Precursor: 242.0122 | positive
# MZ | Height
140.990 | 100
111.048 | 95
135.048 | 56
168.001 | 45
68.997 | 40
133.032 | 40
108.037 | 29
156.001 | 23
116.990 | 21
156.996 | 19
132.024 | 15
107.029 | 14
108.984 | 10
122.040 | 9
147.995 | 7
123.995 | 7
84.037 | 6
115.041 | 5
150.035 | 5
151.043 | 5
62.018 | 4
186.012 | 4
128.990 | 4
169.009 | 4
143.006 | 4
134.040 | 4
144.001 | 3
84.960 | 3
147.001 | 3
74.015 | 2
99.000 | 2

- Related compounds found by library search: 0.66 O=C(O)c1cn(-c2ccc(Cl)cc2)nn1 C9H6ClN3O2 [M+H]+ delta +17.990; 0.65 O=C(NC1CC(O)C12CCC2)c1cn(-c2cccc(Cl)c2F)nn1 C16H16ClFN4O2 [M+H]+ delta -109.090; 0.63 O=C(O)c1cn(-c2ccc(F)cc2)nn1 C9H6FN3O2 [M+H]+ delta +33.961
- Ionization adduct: [M+H]+
- What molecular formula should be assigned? C9H5ClFN3O2
- Major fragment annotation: 128.990 C6H3ClF+, 108.984 C6H2Cl+
- Detected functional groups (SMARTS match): carboxylic acid, benzene ring, aryl fluoride, aryl chloride
- Proposed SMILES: O=C(O)c1cn(-c2cccc(Cl)c2F)nn1
- Instrument: Orbitrap ID-X
- Collision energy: 60% (normalized)
